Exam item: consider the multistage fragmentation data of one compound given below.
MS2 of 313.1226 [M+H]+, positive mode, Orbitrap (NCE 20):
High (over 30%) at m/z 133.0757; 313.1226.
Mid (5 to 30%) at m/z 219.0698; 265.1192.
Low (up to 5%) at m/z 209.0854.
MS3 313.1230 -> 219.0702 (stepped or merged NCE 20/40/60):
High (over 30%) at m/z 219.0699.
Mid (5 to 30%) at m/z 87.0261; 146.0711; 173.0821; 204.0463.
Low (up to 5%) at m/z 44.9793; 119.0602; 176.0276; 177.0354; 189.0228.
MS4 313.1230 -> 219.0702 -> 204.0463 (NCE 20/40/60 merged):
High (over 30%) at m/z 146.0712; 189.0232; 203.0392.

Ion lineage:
C15H17N6S+ -(C5H6N2)-> C10H11N4S+ -(CH3)-> C9H8N4S+
Formula	C15H16N6S
Smiles	CSc1ncc(C#N)c(N(C)C2CN(c3ccccn3)C2)n1
Name	4-{methyl[1-(pyridin-2-yl)azetidin-3-yl]amino}-2-(methylsulfanyl)pyrimidine-5-carbonitrile
